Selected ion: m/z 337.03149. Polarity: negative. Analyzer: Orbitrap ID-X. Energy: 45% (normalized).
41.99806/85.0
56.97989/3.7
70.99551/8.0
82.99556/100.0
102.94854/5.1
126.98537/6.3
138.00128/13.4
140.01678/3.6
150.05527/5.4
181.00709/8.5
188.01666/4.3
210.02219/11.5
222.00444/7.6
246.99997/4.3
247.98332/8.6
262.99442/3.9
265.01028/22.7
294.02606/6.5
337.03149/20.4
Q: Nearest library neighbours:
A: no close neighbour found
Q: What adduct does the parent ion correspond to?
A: [M-H]-
Q: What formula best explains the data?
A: C14H14N2O4S2
Q: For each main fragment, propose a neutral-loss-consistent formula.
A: 265.01028 C11H9N2O2S2-; 247.98332 C11H6NO2S2-; 222.00444 C10H8NOS2-; 210.02219 C9H8NO3S-; 181.00709 C7H5N2O2S-; 138.00128 C6H4NOS-; 82.99556 C4H3S-; 41.99806 CNO-
Q: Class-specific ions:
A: 41.99806 = cyanate
Q: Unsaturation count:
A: 9
Q: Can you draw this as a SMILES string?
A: c1ccc(C(=O)Nc2sc(C(N)=O)c(C)c2C(=O)OCC)s1
